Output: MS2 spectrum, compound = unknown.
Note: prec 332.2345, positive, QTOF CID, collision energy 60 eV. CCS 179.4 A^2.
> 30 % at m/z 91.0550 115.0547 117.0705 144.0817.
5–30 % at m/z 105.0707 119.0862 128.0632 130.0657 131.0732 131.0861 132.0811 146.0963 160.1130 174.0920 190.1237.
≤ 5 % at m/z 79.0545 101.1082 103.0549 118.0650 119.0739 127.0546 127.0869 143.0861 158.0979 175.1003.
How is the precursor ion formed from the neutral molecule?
[M+H]+
Anyone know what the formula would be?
C19H29N3O2
RDBE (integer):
7
Substructure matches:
amide; tertiary amine; benzene ring; piperazine; morpholine
SMILES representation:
CN1CCN(C(=O)CCN2CCOC(C)(c3ccccc3)C2)CC1
Identity:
3-(2-methyl-2-phenylmorpholin-4-yl)-1-(4-methylpiperazin-1-yl)propan-1-one
